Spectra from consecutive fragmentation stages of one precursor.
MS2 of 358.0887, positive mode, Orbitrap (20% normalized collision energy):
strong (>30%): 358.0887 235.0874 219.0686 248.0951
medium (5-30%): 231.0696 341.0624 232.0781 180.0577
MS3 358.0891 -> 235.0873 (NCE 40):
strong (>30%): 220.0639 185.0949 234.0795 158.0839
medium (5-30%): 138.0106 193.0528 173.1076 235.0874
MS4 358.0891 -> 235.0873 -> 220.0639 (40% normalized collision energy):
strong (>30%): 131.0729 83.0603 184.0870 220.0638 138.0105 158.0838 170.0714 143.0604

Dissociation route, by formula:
C17H17ClN5S+ -(C5H3N2S)-> C12H14ClN3+ -(CH3)-> C11H11ClN3+
adduct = [M+H]+
formula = C17H16ClN5S
smiles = CC(C)c1c(NCc2nc(C#N)cs2)cnn1-c1ccccc1Cl
name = 2-({[1-(2-chlorophenyl)-5-(propan-2-yl)-1H-pyrazol-4-yl]amino}methyl)-1,3-thiazole-4-carbonitrile
